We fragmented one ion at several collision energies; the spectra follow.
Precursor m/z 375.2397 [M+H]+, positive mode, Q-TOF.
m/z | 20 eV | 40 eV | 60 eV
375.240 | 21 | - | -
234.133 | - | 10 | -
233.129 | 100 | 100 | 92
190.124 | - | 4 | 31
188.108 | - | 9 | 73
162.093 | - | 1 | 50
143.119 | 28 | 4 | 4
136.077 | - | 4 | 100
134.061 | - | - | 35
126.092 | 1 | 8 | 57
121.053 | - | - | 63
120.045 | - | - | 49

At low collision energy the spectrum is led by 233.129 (C13H17N2O2+); at high energy, 136.077 (C8H10NO+) takes over.
Fragments	233.129 C13H17N2O2+, 190.124 C12H16NO+, 188.108 C12H14NO+, 162.093 C10H12NO+, 143.119 C7H15N2O+, 136.077 C8H10NO+, 134.061 C8H8NO+, 126.092 C7H12NO+
Formula	C20H30N4O3
Smiles	C(=O)(NCC1CCN(c2ccccc2OC)C1)N1CCCC(CC(N)=O)C1
Name	3-(carbamoylmethyl)-N-{[1-(2-methoxyphenyl)pyrrolidin-3-yl]methyl}piperidine-1-carboxamide
